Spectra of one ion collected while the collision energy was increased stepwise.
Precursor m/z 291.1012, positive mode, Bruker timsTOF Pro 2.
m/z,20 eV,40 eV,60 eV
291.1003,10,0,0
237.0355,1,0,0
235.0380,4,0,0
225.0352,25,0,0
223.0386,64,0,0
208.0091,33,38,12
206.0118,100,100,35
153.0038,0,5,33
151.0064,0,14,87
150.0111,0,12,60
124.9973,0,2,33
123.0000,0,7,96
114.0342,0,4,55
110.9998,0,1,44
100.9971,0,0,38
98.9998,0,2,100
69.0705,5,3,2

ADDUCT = [M+H]+
FORMULA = C14H15ClN4O
SMILES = CC1(NC(=O)c2cnn(-c3ccc(Cl)cc3)n2)CCC1
NAME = 2-(4-chlorophenyl)-N-(1-methylcyclobutyl)-2H-1,2,3-triazole-4-carboxamide
